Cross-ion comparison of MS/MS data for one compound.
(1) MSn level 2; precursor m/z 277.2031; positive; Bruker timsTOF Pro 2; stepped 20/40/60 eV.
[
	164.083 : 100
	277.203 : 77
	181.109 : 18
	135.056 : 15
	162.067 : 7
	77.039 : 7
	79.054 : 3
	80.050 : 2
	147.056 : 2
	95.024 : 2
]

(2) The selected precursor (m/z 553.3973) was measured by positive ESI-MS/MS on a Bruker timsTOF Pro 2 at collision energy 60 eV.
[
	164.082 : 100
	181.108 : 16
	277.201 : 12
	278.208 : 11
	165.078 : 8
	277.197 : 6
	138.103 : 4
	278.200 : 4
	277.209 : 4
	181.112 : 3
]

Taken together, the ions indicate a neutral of 276.1958 from 277.2031 as [M+H]+, 276.1950 from 553.3973 as [2M+H]+.
What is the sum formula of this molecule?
C15H24N4O
Which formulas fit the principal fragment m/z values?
from the [M+H]+ precursor, 181.109 C8H13N4O+; 164.083 C8H10N3O+; 162.067 C8H8N3O+; 135.056 C7H7N2O+; 77.039 C6H5+
Annotated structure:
c1c(C2CCNC2)n[nH]c1C(=O)NC1CCC(C)CC1
Name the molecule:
3-(pyrrolidin-3-yl)-N-[(1r,4r)-4-methylcyclohexyl]-1H-pyrazole-5-carboxamide
